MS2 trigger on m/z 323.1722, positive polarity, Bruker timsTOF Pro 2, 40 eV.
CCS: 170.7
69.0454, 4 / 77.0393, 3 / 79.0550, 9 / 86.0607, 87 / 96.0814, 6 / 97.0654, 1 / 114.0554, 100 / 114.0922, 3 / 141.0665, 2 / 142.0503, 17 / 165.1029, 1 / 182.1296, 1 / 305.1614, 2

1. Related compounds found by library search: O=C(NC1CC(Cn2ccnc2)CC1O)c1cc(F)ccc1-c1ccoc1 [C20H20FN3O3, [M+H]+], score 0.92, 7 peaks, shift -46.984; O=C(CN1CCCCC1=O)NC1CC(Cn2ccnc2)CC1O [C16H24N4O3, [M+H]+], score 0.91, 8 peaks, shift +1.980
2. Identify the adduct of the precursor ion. [M+H]+
3. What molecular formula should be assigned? C15H22N4O4
4. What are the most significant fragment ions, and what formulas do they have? 142.0503 C6H8NO3+, 114.0554 C5H8NO2+, 86.0607 C4H8NO+
5. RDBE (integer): 7
6. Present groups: amide, lactam, alcohol, morpholine, pyrazole
7. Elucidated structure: O=C(CN1CCOCC1=O)NC1CC(Cn2cccn2)CC1O
8. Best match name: rac-N-[(1R,2R)-2-hydroxy-4-[(1H-pyrazol-1-yl)methyl]cyclopentyl]-2-(3-oxomorpholin-4-yl)acetamide
